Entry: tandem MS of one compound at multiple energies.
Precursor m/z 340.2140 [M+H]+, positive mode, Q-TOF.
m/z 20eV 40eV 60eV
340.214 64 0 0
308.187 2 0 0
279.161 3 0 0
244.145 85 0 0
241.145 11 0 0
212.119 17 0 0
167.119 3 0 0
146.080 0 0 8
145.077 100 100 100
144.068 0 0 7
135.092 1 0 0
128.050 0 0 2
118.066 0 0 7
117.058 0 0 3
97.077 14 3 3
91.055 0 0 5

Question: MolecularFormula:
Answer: C19H25N5O
Question: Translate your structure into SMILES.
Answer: COC1CC(c2nc(C)c(C)[nH]2)N(Cc2ccc3c(c2)ncn3C)C1
